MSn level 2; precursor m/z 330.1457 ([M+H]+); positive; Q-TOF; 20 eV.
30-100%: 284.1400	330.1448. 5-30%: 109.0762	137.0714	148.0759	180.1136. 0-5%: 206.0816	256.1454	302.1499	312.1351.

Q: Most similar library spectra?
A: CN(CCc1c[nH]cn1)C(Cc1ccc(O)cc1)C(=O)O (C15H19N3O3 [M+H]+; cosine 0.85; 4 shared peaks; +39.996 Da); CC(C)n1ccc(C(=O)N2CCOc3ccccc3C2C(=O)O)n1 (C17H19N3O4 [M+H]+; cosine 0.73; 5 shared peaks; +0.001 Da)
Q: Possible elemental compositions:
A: C10H16F5N7 (-0.9 ppm), C17H25ClFNS (+1.2 ppm), C17H19N3O4 (+2.6 ppm), C17H22ClF2NO (+8.0 ppm), C10H24N3O7P (+9.8 ppm); 47 CHNOPSFCl formulas within 10 ppm
Q: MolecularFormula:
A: C17H19N3O4
Q: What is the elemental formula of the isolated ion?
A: C17H20N3O4+
Q: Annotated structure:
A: Cc1cc(C)n(CC(=O)N2CCOc3ccccc3C2C(=O)O)n1
